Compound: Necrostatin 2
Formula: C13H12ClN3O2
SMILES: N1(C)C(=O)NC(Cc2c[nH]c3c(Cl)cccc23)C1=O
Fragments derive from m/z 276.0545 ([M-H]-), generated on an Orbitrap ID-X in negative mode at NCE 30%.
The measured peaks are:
41.9982 [12]
44.0138 [7]
113.0353 [100]
276.0535 [3]
